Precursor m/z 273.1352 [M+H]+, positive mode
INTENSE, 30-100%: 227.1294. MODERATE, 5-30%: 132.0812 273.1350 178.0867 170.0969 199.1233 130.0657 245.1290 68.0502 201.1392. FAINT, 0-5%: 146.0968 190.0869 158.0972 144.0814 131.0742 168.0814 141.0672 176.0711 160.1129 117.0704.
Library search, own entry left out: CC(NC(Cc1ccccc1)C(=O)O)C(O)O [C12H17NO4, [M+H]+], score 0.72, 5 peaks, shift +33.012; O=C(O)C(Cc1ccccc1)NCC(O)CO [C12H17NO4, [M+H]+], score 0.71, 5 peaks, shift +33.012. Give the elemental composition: C14H16N4O2. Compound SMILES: Cn1cc(CN2Cc3ccccc3CC2C(=O)O)nn1. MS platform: Bruker timsTOF Pro 2. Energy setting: 20 eV. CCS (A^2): 161.8.
